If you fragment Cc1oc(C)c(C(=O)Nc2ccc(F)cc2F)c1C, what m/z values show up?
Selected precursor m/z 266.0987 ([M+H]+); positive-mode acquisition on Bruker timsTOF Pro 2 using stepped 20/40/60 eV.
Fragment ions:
x = [137.0601,111.0806,128.0312,266.0988,101.0199,95.0490,109.0651,156.0259];
height = [100,82,49,49,30,11,10,9];
